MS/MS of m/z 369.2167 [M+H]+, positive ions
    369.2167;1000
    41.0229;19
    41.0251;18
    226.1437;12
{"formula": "C22H28N2O3", "class": "Corynanthean-type alkaloids", "np_class": "Alkaloids; Tryptophan alkaloids; Corynanthe type", "smiles": "CCC1CN2CCc3c([nH]c4ccccc34)C2CC1C(=COC)C(=O)OC", "name": "Hirsutine", "main_family": "Rubiaceae", "instrument": "Orbitrap ID-X", "collision_energy": "NCE 20"}
